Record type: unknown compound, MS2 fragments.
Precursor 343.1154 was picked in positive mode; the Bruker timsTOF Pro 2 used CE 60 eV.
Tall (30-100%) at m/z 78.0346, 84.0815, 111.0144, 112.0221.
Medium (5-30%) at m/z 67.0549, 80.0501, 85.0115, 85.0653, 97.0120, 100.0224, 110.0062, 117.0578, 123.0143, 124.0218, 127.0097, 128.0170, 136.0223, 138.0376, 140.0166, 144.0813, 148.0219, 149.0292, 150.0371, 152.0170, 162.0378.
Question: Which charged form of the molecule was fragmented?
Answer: [M+H]+
Question: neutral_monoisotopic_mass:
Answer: 342.1072
Question: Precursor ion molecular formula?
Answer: C15H23N2O3S2+
Question: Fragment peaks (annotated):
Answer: 152.0170 C7H6NOS+, 136.0223 C7H6NS+, 128.0170 C5H6NOS+, 112.0221 C5H6NS+, 111.0144 C5H5NS+, 85.0115 C4H5S+, 84.0815 C5H10N+, 78.0346 C5H4N+
Question: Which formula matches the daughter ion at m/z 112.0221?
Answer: C5H6NS+
Question: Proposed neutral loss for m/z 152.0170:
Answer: C8H17NO2S
Question: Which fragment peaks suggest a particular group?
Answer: 84.0815 = tetrahydropyridinium (piperidine type)
Question: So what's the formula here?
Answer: C15H22N2O3S2
Question: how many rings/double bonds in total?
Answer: 6
Question: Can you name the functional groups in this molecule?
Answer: sulfonamide, thioether, pyridine, piperidine
Question: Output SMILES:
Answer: O=S(=O)(c1ccc(SCC2CCCO2)nc1)N1CCCCC1
